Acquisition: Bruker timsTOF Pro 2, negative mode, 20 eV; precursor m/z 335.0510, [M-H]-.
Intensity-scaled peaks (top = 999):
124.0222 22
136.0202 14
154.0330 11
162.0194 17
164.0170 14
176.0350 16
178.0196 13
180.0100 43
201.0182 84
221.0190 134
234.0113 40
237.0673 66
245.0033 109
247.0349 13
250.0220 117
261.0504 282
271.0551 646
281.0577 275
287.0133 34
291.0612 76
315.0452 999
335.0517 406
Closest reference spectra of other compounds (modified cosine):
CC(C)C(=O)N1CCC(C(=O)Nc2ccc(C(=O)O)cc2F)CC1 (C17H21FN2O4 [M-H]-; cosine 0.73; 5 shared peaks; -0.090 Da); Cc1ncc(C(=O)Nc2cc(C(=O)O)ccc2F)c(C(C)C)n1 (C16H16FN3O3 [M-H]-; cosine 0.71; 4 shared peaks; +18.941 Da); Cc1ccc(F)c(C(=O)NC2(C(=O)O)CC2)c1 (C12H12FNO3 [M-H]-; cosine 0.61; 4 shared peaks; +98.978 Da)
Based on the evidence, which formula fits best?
C15H13FN2O4S
Any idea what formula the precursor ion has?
C15H12FN2O4S-
Formula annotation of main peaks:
315.0452 C15H11N2O4S-, 291.0612 C14H12FN2O2S-, 287.0133 C13H7N2O4S-, 271.0551 C14H11N2O2S-, 261.0504 C13H10FN2OS-, 250.0220 C11H7FN2O2S-, 221.0190 C10H6FN2OS-, 180.0100 C8H3FNO3-
Predicted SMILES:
O=C(O)c1ccc(F)c(NC(=O)c2cnc(C3CCCO3)s2)c1
